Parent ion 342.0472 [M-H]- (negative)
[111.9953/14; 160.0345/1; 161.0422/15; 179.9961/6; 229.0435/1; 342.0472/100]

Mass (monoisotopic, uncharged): 343.0546
What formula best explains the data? C17H14ClN3OS
Candidate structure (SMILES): Cc1ccc(-c2csc(NC(=O)c3cccnc3Cl)n2)c(C)c1
Instrument: Orbitrap ID-X
Which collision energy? merged NCE 20/30/60
